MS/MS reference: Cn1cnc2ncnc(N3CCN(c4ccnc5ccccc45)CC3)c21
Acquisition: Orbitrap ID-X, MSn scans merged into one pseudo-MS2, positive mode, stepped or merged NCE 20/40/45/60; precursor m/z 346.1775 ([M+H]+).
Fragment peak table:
+++ (> 30 %): 346.1770 [C19H20N7+], 202.1087 [C10H12N5+]
++ (5–30 %): 171.0917 [C11H11N2+], 133.0508 [C6H5N4+], 176.0931 [C8H10N5+], 106.0399, 151.0613, 70.0650 [C4H8N+], 143.0729
+ (≤ 5 %): 144.0807, 129.0572 [C9H7N+], 187.0852 [C9H9N5+], 156.0680 [C10H8N2+], 79.0290, 115.0541
